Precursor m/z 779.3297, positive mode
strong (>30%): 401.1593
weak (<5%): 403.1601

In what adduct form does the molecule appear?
[2M+Na]+
If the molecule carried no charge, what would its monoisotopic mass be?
378.1692
Molecular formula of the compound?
C21H22N4O3
Instrument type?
Bruker timsTOF Pro 2
Energy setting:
stepped 20/40/60 eV
CCS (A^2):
280.3
